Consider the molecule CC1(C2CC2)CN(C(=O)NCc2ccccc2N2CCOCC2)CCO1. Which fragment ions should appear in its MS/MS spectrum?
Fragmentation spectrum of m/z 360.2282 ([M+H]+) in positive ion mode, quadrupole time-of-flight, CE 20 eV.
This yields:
strong (>30%): 360.228 219.113 176.108
medium (5-30%): 164.108
weak (<5%): 197.129 168.103 142.123
